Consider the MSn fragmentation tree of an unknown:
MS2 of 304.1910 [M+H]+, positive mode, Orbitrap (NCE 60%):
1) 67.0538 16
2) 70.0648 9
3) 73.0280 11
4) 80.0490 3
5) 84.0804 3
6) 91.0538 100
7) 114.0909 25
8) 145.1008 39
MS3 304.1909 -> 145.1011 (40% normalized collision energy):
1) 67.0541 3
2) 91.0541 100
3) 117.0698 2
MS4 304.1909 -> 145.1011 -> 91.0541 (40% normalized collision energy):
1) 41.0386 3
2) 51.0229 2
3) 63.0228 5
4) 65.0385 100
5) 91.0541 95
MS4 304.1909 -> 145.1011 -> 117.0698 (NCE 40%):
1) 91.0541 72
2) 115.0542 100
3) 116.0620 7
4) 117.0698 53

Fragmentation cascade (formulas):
C18H26NO3+ -(C7H13NO3)-> C11H13+ -(C4H6)-> C7H7+
C18H26NO3+ -(C7H13NO3)-> C11H13+ -(C2H4)-> C9H9+
Write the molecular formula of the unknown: C18H25NO3. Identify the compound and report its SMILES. O=C(OCCN1CCOCC1)C1(c2ccccc2)CCCC1. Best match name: 2-(4-morpholinyl)ethyl 1-phenylcyclopentanecarboxylate.
